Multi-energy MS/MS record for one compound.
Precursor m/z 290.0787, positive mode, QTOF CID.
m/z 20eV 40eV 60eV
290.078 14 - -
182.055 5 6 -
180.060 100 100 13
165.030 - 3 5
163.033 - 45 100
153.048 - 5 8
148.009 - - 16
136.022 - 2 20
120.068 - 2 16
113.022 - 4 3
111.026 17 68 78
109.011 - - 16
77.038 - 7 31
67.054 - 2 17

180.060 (C8H10N3S+) rules the low-energy spectrum, and 163.033 (C8H7N2S+) rules the high-energy one.
- Precursor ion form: [M+H]+
- Main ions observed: 180.060 C8H10N3S+; 163.033 C8H7N2S+; 148.009 C7H4N2S+; 111.026 C6H7S+; 109.011 C6H5S+
- Which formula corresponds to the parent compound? C14H15N3S2
- Report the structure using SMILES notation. Cc1sc2ncnc(NC(C)c3cccs3)c2c1C
